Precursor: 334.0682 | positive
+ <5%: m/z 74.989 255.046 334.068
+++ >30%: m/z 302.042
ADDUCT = [M+H]+
NEUTRAL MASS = 333.0606
CANDIDATE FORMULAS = C11H12FN3O8 (+0.2 ppm), C15H15N3O2S2 (+1.1 ppm), C10H15F4N3OS2 (+5.0 ppm); 44 CHNOPSFCl formulas within 5 ppm
FORMULA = C15H15N3O2S2
FRAGMENTS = 302.042 C14H12N3OS2+
SMILES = COC(=O)c1c(SC)nn(-c2nc3c(C)cccc3s2)c1C
INSTRUMENT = Orbitrap ID-X
COLLISION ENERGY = NCE 30
